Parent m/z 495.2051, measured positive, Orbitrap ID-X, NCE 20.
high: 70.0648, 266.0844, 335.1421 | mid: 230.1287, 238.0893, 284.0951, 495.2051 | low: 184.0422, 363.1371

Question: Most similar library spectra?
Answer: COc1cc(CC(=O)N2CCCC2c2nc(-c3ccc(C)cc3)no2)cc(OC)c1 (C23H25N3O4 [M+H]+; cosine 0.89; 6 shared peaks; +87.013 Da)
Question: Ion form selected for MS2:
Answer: [M+H]+
Question: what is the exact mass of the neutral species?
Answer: 494.1988
Question: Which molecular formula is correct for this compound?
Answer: C26H30N4O4S
Question: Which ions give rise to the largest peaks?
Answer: 335.1421 C17H23N2O3S+; 266.0844 C13H16NO3S+; 70.0648 C4H8N+
Question: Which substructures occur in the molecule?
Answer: amide, sulfonamide, benzene ring, piperidine, pyrrolidine
Question: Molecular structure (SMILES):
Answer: Cc1ccc(S(=O)(=O)N2CCCC(C(=O)N3CCCC3c3nc(-c4ccccc4C)no3)C2)cc1
Question: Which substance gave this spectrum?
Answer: 1-(4-METHYLBENZENESULFONYL)-3-{2-[3-(2-METHYLPHENYL)-1,2,4-OXADIAZOL-5-YL]PYRROLIDINE-1-CARBONYL}PIPERIDINE
